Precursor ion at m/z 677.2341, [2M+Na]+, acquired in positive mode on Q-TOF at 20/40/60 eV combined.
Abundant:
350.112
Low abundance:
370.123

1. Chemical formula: C17H17N3O4
